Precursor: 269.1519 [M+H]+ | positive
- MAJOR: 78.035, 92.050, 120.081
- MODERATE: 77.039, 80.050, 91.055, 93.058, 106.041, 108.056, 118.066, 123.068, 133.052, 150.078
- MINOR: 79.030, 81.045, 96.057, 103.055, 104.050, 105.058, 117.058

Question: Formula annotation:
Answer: C14H16N6
Question: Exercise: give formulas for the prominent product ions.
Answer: 133.052 C6H5N4+, 120.081 C8H10N+, 93.058 C6H7N+, 92.050 C6H6N+, 78.035 C5H4N+
Question: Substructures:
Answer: pyridine; imidazole; pyrimidine
Question: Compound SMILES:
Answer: CCC(Nc1ncnc2c1ncn2C)c1ccccn1
Question: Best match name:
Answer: 9-methyl-N-[(1S)-1-(pyridin-2-yl)propyl]-9H-purin-6-amine
Question: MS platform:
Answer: Bruker timsTOF Pro 2
Question: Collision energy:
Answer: 60 eV
